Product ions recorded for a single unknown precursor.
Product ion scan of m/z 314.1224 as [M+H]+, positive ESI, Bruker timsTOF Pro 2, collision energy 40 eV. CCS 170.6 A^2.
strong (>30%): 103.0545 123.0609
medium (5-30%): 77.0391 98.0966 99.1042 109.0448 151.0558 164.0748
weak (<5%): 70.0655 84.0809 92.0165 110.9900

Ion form [M+H]+; neutral M computed as 314.1224 - 1.0073 = 313.1151.
Candidate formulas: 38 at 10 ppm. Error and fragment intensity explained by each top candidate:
C15H20FNO3S +1.1 ppm, 100%
C16H13F2N5 +3.9 ppm, 99%
C11H16FN7OS +9.6 ppm, 100%
While C15H20FNO3S and C11H16FN7OS explain an equal share of the peaks, the assignment goes to C15H20FNO3S (+1.1 ppm, RDBE 6).
Can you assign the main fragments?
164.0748 C6H14NO2S+, loss of C9H7FO
151.0558 C9H8FO+, loss of C6H13NO2S
123.0609 C8H8F+, loss of C7H13NO3S
109.0448 C7H6F+, loss of C8H15NO3S; fluorobenzyl
103.0545 C8H7+, loss of C7H14FNO3S
Each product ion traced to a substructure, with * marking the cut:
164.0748 *N1CCS(=O)(=O)C(C)(C)C1
151.0558 *C(=O)CCc1cccc(F)c1
123.0609 *CCc1cccc(F)c1
109.0448 *Cc1cccc(F)c1
Formula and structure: C15H20FNO3S; N1(C(=O)CCc2cccc(F)c2)CCS(=O)(=O)C(C)(C)C1
